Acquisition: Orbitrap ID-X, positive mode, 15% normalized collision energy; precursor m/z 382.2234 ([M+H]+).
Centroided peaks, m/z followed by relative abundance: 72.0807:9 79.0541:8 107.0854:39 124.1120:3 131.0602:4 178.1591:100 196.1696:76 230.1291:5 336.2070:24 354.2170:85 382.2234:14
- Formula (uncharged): C21H27N5O2
- Any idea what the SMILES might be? C12CCC(C1)CC21CN(C(=O)Cc2ccc(-n3cnnn3)cc2)CC(C)(C)O1
